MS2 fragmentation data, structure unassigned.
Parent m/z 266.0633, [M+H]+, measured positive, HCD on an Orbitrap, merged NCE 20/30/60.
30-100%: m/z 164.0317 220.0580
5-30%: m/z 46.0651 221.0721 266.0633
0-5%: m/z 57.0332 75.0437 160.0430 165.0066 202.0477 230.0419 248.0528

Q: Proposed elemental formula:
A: C10H10F3NO4
Q: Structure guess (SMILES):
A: O=c1ccc(C(F)(F)F)cn1CC(C)(O)C(=O)O
